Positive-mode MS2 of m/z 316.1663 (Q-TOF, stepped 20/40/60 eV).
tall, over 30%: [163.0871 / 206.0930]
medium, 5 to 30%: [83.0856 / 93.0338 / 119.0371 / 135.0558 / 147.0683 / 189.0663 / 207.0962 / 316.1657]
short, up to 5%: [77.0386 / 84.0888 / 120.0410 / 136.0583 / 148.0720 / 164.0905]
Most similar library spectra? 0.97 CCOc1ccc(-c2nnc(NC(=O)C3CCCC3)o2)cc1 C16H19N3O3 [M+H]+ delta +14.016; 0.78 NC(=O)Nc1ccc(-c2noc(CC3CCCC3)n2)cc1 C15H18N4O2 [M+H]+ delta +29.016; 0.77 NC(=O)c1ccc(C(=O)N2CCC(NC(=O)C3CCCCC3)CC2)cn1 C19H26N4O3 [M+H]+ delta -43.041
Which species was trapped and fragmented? [M+H]+
What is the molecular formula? C17H21N3O3
Q: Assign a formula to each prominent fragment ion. 206.0930 C10H12N3O2+; 163.0871 C9H11N2O+; 135.0558 C7H7N2O+
Structurally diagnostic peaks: 77.0386 = phenyl
Groups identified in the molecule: amide; benzene ring
Report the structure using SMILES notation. CCOc1ccc(-c2nnc(NC(=O)C3CCCCC3)o2)cc1
Molecule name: N-[5-(4-ethoxyphenyl)-1,3,4-oxadiazol-2-yl]cyclohexanecarboxamide
